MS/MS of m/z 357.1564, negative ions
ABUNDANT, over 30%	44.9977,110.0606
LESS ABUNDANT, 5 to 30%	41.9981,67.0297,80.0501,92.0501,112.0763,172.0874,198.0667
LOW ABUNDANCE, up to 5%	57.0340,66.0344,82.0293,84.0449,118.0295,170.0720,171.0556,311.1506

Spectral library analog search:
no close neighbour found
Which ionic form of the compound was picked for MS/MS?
[M+HCOO]-
Which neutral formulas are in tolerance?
C14H24ClF3N2 (+0.6 ppm), C13H25FO7 (-0.8 ppm), C17H20N4O2 (-1.4 ppm), C9H22ClFN8O (-2.3 ppm), C12H20F4N4O (+2.8 ppm); 16 CHNOPSFCl formulas within 5 ppm
So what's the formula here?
C17H20N4O2
Structure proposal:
c1ccc(NC(=O)N2C3CCC2COC3)cc1Cn1cccn1
Instrument:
Orbitrap ID-X
Collision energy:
NCE 60%
